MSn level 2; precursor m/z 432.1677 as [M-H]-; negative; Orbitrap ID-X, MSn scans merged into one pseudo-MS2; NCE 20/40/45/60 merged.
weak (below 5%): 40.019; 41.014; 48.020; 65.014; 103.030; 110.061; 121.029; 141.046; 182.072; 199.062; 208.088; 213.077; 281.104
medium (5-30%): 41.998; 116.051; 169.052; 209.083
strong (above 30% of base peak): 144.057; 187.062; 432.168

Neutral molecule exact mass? 433.1750. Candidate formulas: C23H23N5O4 (-0.1 ppm), C17H32N5O2PS2 (+3.4 ppm), C18H31F4NO2S2 (+4.0 ppm), C13H30ClFN7O4P (-4.5 ppm); 76 CHNOPSFCl formulas within 5 ppm. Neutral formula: C23H23N5O4. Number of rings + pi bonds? 15. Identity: N-[(2H-1,3-BENZODIOXOL-5-YL)METHYL]-1-[5-(PYRIDIN-4-YL)-1H-PYRAZOLE-3-CARBONYL]PIPERIDINE-3-CARBOXAMIDE. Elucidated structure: O=C(NCc1ccc2c(c1)OCO2)C1CCCN(C(=O)c2cc(-c3ccncc3)n[nH]2)C1.
